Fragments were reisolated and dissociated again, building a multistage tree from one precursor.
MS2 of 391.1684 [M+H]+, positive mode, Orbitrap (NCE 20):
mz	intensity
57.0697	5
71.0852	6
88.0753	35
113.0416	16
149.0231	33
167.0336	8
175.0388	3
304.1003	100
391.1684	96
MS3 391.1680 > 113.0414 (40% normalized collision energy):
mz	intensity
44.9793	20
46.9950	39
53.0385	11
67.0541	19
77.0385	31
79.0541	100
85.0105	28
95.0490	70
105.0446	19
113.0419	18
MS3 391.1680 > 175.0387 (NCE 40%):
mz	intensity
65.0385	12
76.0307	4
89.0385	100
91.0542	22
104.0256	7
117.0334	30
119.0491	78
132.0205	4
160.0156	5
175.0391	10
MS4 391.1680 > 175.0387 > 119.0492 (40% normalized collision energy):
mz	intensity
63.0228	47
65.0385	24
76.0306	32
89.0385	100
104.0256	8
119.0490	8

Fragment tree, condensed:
C20H27N2O4S+ -(C14H18N2O4)-> C6H9S+
C20H27N2O4S+ -(C10H20N2OS)-> C10H7O3+ -(C2O2)-> C8H7O+
1. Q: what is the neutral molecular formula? C20H26N2O4S
2. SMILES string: COc1cccc2cc(C(=O)NCC3(N4CCOCC4)CCSCC3)oc12
